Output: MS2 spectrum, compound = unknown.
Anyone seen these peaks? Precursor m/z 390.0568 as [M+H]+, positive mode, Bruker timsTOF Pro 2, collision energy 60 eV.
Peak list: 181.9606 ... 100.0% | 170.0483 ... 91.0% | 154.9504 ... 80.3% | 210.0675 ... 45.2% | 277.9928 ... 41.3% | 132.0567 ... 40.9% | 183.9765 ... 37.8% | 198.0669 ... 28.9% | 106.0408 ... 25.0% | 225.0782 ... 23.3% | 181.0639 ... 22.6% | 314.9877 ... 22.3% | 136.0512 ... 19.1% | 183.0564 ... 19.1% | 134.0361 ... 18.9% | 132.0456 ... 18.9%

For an [M+H]+ ion, the uncharged species has mass 390.0568 - 1.0073 = 389.0495 Da.
The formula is C16H16BrN5O2 (+2.0 ppm, RDBE 11).
Observed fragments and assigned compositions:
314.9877 C13H8BrN4O+, loss of C3H9NO
170.0483 C8H4N5+, loss of C8H13BrO2
154.9504 C6H4Br+, loss of C10H13N5O2
106.0408 C5H4N3+, loss of C11H13BrN2O2
Which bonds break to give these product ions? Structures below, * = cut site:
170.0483 *Cn1cc(Nc2cc(*)ncn2)cn1
154.9504 *c1ccccc1Br
106.0408 *CCn1cc(N*)cn1
Formula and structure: C16H16BrN5O2; COCCn1cc(Nc2cc(Oc3ccccc3Br)ncn2)cn1
